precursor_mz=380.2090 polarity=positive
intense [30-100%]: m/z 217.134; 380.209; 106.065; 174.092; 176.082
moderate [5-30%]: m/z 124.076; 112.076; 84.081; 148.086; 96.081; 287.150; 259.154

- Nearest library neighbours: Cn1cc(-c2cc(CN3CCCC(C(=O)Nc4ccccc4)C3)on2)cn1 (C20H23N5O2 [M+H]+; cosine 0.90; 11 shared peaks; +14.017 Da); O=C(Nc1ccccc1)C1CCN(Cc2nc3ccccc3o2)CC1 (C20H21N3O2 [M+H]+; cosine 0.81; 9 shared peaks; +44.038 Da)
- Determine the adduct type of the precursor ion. [M+H]+
- Composition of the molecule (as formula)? C21H25N5O2
- Which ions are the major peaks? 217.134 C13H17N2O+, 174.092 C11H12NO+, 106.065 C7H8N+
- Which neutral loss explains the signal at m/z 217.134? C8H9N3O
- Structure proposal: Cc1c(-c2cc(CN3CCCC(C(=O)Nc4ccccc4)C3)on2)cnn1C
- Which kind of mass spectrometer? Bruker timsTOF Pro 2
- CE: stepped 20/40/60 eV
- Collision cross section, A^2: 203.9
